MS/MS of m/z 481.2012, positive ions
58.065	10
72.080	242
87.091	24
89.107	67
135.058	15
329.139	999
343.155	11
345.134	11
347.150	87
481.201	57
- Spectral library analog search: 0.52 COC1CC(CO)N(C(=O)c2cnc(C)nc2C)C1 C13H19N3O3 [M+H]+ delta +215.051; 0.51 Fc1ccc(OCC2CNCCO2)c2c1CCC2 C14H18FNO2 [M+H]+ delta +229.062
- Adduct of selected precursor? [M+H]+
- Candidate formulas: C16H32N8O5S2 (+0.4 ppm), C22H30F2N6S2 (-0.5 ppm), C24H28N6O3S (-0.9 ppm); 142 CHNOPSFCl formulas within 5 ppm
- Give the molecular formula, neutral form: C24H28N6O3S
- Structure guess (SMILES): Cc1cc2cc(Oc3ccnc(Nc4cccc(CS(=O)(=O)NCCN(C)C)c4)n3)ccc2[nH]1
- Annotated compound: Sulfatinib
- Instrument: Orbitrap ID-X
- Which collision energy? NCE 30%
